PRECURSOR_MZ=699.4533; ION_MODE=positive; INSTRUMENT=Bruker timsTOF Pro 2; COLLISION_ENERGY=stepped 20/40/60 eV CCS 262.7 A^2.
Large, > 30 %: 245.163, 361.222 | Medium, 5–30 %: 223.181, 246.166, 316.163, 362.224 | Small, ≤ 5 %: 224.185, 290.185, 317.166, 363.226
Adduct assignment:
[2M+Na]+
Molecule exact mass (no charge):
338.2318
Precursor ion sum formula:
C34H60N8NaO6+
What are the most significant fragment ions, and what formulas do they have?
361.222 C17H30N4NaO3+, 316.163 C15H23N3NaO3+, 290.185 C14H25N3NaO2+, 245.163 C13H22N2NaO+, 223.181 C13H23N2O+
Any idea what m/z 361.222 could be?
C17H30N4NaO3+
Give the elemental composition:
C17H30N4O3
Hydrogen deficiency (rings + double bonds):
5
What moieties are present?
amide; imide; tertiary amine; urea; piperazine
Canonical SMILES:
CCNC(=O)NC(=O)C(C)N1CCN(C(=O)C2CCCCC2)CC1
